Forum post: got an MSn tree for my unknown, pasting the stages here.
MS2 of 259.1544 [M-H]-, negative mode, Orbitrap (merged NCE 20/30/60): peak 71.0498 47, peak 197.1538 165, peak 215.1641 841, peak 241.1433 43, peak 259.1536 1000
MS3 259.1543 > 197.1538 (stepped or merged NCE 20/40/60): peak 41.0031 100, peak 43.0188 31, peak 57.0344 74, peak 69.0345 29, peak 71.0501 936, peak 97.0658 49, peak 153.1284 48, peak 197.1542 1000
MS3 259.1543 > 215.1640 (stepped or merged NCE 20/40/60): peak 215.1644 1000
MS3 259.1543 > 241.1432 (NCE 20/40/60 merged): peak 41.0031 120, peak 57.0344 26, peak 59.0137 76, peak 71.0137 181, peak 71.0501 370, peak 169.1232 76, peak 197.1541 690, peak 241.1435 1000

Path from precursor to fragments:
C13H23O5- -(CH2O3)-> C12H21O2-
C13H23O5- -(CO2)-> C12H23O3-
C13H23O5- -(H2O)-> C13H21O4-
Chemical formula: C13H24O5
Compound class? Hydroxy acids and derivatives / Medium-chain hydroxy acids and derivatives
Enter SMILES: CC(O)CCCCCCC(CCC(=O)O)C(=O)O
